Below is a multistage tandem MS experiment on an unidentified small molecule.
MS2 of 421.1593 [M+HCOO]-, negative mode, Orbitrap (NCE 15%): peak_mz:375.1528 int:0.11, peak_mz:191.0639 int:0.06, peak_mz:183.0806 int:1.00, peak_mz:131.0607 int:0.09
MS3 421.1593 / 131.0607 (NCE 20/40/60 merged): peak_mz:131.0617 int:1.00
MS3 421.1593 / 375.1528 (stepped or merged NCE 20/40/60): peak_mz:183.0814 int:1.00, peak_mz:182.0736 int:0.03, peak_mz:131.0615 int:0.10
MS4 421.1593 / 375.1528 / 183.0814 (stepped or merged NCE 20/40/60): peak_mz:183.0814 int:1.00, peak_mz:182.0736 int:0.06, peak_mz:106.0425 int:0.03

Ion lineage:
C24H25N2O3S-, minus C16H18O3S gives C8H7N2-
C24H25N2O3S-, minus CH2O2 gives C23H23N2OS-, minus C10H12N2S gives C13H11O-
{"formula": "C23H24N2OS", "smiles": "Cc1ccccc1NC(S)=NCCOc1ccccc1Cc1ccccc1"}
